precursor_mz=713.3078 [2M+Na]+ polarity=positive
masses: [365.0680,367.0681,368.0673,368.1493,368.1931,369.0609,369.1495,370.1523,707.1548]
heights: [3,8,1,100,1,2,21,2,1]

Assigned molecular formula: C20H19N5O
Which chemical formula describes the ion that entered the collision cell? C40H38N10NaO2+
Main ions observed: 368.1493 C20H19N5NaO+
Instrument: Bruker timsTOF Pro 2
Collision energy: 20 eV
Collision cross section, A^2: 258.6
